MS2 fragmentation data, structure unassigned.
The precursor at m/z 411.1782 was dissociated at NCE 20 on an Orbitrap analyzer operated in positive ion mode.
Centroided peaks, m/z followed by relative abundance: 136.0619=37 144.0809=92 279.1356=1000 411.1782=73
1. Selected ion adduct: [M+H]+
2. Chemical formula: C20H22N6O4
3. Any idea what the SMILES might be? OCC1OC(n2cnc3c(NCCc4c[nH]c5ccccc45)ncnc32)C(O)C1O
4. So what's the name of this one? A2AR-agonist-1
